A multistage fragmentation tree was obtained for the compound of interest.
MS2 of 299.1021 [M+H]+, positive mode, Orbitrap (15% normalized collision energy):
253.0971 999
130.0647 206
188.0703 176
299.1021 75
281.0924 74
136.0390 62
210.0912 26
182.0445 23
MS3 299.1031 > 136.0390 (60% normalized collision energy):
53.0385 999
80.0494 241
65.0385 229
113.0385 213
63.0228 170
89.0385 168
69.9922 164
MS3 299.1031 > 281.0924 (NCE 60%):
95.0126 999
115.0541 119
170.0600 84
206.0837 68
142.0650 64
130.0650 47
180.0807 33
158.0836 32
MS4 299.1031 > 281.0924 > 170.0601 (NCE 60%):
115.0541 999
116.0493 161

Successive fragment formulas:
C16H15N2O4+ -(C9H9NO2)-> C7H6NO2+
C16H15N2O4+ -(H2O)-> C16H13N2O3+ -(C5H5NO2)-> C11H8NO+
Question: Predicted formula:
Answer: C16H14N2O4
Question: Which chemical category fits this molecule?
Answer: Amino acids, peptides, and analogues
Question: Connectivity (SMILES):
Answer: O=C(NC(Cc1c[nH]c2ccccc12)C(=O)O)c1ccco1
